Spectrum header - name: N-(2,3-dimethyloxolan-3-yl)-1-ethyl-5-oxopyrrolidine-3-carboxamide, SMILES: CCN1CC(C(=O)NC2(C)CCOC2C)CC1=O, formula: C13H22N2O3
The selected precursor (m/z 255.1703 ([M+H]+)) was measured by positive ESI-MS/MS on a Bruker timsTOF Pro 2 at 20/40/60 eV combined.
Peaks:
Major, >30% at m/z 255.171	99.081	198.113.
Moderate, 5-30% at m/z 157.098	180.102	112.076	98.097	84.045.
CCS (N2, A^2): 156.7
